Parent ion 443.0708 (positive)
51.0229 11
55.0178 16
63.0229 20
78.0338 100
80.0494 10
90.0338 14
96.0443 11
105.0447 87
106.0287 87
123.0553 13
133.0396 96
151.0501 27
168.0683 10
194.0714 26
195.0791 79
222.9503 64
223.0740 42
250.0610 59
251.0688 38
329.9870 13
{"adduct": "[M+H]+", "neutral_mass": "442.0641", "formula": "C20H19BrN4O3", "fragments": "195.0791 C12H9N3+, 133.0396 C7H5N2O+, 106.0287 C6H4NO+, 105.0447 C6H5N2+, 78.0338 C5H4N+", "smiles": "O=C(Cn1cc(-c2nc(-c3cccc(Br)c3)no2)ccc1=O)NC1CCCC1", "instrument": "Orbitrap ID-X", "collision_energy": "NCE 60%"}
